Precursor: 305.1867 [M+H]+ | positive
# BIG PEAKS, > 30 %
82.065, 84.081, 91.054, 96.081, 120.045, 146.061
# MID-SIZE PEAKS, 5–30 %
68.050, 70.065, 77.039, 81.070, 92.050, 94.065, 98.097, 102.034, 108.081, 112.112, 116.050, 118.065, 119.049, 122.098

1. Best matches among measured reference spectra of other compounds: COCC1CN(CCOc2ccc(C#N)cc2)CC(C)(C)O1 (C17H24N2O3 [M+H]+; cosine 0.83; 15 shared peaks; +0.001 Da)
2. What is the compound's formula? C17H24N2O3
3. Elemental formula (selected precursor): C17H25N2O3+
4. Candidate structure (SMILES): COCC1CN(CCOc2ccccc2C#N)CC(C)(C)O1
5. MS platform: Bruker timsTOF Pro 2
6. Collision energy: 60 eV
7. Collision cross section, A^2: 171.6
